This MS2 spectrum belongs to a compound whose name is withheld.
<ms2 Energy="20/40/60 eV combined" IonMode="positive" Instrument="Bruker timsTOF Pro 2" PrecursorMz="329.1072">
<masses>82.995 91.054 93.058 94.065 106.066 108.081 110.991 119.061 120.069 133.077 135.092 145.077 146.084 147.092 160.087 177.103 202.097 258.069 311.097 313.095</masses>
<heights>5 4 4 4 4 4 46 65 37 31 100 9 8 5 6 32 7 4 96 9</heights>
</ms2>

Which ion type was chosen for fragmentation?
[M+H]+
What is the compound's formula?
C16H16N4O2S
Structure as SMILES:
CC(=O)N(C)c1ccccc1NCc1noc(-c2ccsc2)n1
